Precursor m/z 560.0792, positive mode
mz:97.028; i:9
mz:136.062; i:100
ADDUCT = [M+H]+
FORMULA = C15H23N5O14P2
CLASS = Purine ribonucleotides
NP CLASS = Carbohydrates / Nucleosides
SMILES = Nc1ncnc2c1ncn2C1OC(COP(=O)(O)OP(=O)(O)OCC(O)C(O)C(O)C=O)C(O)C1O
NAME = Adenosine 5'-diphosphoribose
MAIN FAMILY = Fabaceae
INSTRUMENT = Orbitrap ID-X
COLLISION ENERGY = NCE 60
